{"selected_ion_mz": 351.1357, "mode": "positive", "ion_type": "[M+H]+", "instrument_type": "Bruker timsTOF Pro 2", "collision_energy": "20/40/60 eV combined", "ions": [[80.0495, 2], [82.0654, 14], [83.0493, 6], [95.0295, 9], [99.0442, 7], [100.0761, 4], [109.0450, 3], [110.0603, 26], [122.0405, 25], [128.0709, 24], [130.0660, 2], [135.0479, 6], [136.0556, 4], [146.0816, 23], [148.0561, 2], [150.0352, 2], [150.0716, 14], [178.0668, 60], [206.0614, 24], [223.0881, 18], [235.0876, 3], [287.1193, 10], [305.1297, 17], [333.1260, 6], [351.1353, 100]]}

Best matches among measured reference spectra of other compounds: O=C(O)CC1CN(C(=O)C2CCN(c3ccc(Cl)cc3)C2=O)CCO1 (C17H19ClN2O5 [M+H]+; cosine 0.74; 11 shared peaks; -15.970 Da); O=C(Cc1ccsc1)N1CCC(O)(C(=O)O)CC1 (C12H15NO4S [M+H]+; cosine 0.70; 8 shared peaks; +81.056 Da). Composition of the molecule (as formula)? C17H19FN2O5. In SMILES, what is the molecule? O=C(C1CCN(c2ccc(F)cc2)C1=O)N1CCC(O)(C(=O)O)CC1. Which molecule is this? 1-[1-(4-fluorophenyl)-2-oxopyrrolidine-3-carbonyl]-4-hydroxypiperidine-4-carboxylic acid.
